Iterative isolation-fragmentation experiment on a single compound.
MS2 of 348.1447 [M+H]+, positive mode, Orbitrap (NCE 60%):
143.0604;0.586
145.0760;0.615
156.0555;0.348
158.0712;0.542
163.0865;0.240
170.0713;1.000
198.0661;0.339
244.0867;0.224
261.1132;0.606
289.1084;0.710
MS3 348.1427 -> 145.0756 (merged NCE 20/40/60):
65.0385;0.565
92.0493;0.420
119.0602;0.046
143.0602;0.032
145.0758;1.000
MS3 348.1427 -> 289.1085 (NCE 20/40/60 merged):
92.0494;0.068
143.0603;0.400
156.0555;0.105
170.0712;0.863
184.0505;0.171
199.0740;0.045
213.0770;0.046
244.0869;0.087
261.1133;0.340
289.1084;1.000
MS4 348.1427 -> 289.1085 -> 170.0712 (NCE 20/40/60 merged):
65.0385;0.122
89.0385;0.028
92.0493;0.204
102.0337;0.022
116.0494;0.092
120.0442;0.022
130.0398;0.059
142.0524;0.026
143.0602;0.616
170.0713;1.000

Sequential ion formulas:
C19H18N5O2+ -(C10H9N3O2)-> C9H9N2+
C19H18N5O2+ -(C2H5NO)-> C17H13N4O+ -(C7H5NO)-> C10H8N3+
State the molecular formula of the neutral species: C19H17N5O2
What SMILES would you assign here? CNC(=O)c1cccc(N2CC(O)=C(c3nc4ccccc4[nH]3)C2=N)c1
